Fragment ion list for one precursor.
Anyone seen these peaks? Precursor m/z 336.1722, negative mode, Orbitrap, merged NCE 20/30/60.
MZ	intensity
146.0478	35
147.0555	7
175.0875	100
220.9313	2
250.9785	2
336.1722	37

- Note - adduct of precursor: [M-H]-
- MolecularFormula: C20H23N3O2
- Structure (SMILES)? CCN1C(=O)Cc2cc(NC(=O)NCCCc3ccccc3)ccc21
